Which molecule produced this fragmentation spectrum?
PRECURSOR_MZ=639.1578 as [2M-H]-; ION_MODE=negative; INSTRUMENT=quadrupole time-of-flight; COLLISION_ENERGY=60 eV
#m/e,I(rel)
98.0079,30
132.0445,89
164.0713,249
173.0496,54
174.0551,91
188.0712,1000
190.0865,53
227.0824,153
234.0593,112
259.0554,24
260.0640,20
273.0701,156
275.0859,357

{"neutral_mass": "320.0831", "precursor_ion": "C30H31N4O8S2-", "formula": "C15H16N2O4S", "smiles": "COc1cc(C(=O)NCCc2nc(C(=O)O)cs2)ccc1C"}
